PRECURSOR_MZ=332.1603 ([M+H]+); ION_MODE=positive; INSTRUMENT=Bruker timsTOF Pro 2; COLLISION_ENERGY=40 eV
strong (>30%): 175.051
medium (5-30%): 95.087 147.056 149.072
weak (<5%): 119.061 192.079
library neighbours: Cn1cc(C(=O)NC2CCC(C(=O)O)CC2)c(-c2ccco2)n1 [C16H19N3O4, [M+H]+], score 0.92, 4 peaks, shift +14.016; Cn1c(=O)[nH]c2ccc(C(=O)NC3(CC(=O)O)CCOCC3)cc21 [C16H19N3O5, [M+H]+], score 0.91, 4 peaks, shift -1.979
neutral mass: 331.1532
candidate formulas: C17H21N3O4 (-0.6 ppm), C14H25ClF3NO2 (+1.3 ppm), C11H26ClN3O6 (+6.1 ppm), C12H27FNO6P (-9.0 ppm); 43 CHNOPSFCl formulas within 10 ppm
formula: C17H21N3O4
smiles: Cn1c(=O)[nH]c2ccc(C(=O)NCC3(C(=O)O)CCCCC3)cc21
name: 1-{[(3-methyl-2-oxo-2,3-dihydro-1H-1,3-benzodiazol-5-yl)formamido]methyl}cyclohexane-1-carboxylic acid
